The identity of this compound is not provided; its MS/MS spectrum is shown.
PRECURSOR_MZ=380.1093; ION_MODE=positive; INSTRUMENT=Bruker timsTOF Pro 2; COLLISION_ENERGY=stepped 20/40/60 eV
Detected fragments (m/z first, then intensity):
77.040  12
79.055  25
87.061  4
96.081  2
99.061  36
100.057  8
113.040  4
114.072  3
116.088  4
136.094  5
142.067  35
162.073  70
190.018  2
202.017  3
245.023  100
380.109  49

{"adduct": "[M+H]+", "formula": "C17H16ClF2N5O", "smiles": "N#Cc1cc(Cl)ccc1-n1ccc(NC(=O)N2CCCC(F)(F)CC2)n1"}
